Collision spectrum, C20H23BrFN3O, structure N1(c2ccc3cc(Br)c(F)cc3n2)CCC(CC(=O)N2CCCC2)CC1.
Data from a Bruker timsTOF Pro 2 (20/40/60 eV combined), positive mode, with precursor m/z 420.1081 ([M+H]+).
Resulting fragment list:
420.1095 999 C20H24BrFN3O+
349.0356 214 C16H15BrFN2O+
305.0090 345 C14H11BrFN2+
252.9768 74 C10H7BrFN2+
239.9702 49 C9H6BrFN2+
223.9515 47 C9H4BrFN+
180.1392 303 C11H18NO+
98.0609 228 C5H8NO+
83.0498 79 C5H7O+
81.0705 27 C6H9+
72.0813 177 C4H10N+
Ion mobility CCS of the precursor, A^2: 190.7
